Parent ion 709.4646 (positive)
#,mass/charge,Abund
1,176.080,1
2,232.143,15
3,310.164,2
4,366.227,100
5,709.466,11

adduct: [2M+Na]+
formula: C19H29N5O
fragments: 366.227 C19H29N5NaO+, 232.143 C11H19N3NaO+
smiles: C1Cc2c(cnn2C)C(NC(=O)c2cc(C(C)C)n(C(C)(C)C)n2)C1
instrument: Bruker timsTOF Pro 2
collision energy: stepped 20/40/60 eV
ccs: 271.9
